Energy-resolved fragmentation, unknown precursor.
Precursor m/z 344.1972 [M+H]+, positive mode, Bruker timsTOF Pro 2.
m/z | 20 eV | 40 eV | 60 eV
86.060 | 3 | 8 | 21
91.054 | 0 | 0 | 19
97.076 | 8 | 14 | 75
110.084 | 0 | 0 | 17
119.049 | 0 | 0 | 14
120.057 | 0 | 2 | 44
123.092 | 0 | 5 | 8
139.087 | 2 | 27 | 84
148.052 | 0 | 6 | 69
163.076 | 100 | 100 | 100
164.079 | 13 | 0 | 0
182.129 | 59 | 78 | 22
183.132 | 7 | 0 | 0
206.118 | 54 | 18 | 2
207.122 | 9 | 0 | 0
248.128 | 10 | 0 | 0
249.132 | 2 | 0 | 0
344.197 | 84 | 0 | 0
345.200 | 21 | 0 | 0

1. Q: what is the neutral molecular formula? C19H25N3O3
2. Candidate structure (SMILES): CC(C)c1ccc(C(=O)N2CCOCC2c2c(C)n[nH]c2C)c(O)c1
3. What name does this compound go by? 2-[3-(3,5-dimethyl-1H-pyrazol-4-yl)morpholine-4-carbonyl]-5-(propan-2-yl)phenol
